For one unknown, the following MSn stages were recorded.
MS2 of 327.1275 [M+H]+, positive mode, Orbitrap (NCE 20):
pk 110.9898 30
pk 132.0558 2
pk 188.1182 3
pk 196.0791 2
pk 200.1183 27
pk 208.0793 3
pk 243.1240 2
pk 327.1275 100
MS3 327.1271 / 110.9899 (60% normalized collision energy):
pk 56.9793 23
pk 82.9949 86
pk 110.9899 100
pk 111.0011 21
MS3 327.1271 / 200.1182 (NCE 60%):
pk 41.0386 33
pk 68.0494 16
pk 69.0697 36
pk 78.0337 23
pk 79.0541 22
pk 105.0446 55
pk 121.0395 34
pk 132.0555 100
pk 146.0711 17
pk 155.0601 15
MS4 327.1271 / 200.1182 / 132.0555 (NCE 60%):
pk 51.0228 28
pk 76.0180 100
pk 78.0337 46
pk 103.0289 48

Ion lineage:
C17H19N4OS+, minus C12H16N4 gives C5H3OS+
C17H19N4OS+, minus C5H5NOS gives C12H14N3+, minus C5H8 gives C7H6N3+
Question: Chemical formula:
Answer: C17H18N4OS
Question: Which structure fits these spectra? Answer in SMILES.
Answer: N#Cc1cccnc1N1CCC(CNC(=O)c2cccs2)CC1
